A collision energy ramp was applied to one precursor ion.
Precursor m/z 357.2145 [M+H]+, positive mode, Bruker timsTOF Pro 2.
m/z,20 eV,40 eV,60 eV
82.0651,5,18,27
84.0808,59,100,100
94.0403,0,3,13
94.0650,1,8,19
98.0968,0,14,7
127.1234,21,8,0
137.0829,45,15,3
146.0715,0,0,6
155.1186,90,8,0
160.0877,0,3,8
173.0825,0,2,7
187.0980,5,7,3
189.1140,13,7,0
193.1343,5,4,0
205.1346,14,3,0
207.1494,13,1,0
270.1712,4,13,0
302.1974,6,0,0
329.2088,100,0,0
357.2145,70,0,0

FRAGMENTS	207.1494 C12H19N2O+, 205.1346 C12H17N2O+, 155.1186 C8H15N2O+, 127.1234 C7H15N2+, 98.0968 C6H12N+, 94.0650 C6H8N+, 84.0808 C5H10N+, 82.0651 C5H8N+
FORMULA	C17H24N8O
SMILES	CN1CCCC(N2CC3CN(c4nccn5nnnc45)CC3(C)C2)C1=O
